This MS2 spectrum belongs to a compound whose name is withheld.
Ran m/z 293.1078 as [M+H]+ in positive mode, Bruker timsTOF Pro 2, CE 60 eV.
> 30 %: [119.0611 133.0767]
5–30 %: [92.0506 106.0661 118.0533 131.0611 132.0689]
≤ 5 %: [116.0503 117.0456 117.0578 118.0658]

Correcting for [M+H]+, the parent compound comes out at 293.1078 - 1.0073 = 292.1005 Da.
Formula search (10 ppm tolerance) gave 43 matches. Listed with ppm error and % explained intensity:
C21H12N2 +1.6 ppm, 100%
C13H13F5N2 +2.2 ppm, 100%
C11H10F2N8 +3.0 ppm, 100%
C13H16N4O2S +3.9 ppm, 100%
In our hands C13H16N4O2S and C21H12N2 covered the product ions equally; we went with C13H16N4O2S (+3.9 ppm, RDBE 8).
Working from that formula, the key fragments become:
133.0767 C8H9N2+, loss of C5H8N2O2S
132.0689 C8H8N2+, loss of C5H9N2O2S
131.0611 C8H7N2+, loss of C5H10N2O2S
119.0611 C7H7N2+, loss of C6H10N2O2S
118.0533 C7H6N2+, loss of C6H11N2O2S
106.0661 C7H8N+, loss of C6H9N3O2S
92.0506 C6H6N+, loss of C7H11N3O2S
Suggested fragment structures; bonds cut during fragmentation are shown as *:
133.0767 *Nc1cccnc1C1CC1
132.0689 *Nc1cccnc1C1CC1
131.0611 *Nc1cccnc1C1CC1
Correct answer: CCn1cc(S(=O)(=O)Nc2cccnc2C2CC2)cn1 with formula C13H16N4O2S
